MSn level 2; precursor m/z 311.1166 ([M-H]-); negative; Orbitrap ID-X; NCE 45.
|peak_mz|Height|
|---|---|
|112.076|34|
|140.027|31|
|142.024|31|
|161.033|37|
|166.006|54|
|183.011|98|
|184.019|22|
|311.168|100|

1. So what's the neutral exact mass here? 312.1241
2. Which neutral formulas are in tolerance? C14H21N2O4P (-0.1 ppm), C15H21ClN2O3 (-0.6 ppm), C11H22FN2O5P (-3.7 ppm); 18 CHNOPSFCl formulas within 5 ppm
3. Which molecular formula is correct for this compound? C15H21ClN2O3
